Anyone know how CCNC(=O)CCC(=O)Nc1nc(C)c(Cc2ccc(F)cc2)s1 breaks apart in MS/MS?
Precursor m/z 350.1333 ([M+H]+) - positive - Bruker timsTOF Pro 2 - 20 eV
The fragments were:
128.071	35	C6H10NO2+
223.071	100	C11H12FN2S+
225.067	7
305.076	84	C15H14FN2O2S+
307.073	6
350.133	17	C17H21FN3O2S+
